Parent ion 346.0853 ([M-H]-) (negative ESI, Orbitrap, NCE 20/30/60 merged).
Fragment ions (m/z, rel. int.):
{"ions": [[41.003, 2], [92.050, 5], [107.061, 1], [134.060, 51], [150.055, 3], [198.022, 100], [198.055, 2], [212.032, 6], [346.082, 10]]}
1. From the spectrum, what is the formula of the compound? C16H17N3O4S
2. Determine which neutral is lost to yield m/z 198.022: C8H8N2O
3. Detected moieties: amide, sulfonamide, benzene ring
4. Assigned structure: CC(=O)Nc1ccc(S(=O)(=O)NNC(=O)c2cccc(C)c2)cc1
